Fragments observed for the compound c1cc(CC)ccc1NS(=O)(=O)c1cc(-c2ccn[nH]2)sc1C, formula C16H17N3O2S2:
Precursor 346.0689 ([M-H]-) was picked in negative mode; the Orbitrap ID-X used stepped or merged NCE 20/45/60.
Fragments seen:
346.0678 | 100 / 162.0249 | 65 / 120.0812 | 44 / 119.0735 | 10 / 163.0327 | 5 / 161.0171 | 3 / 146.0717 | 2
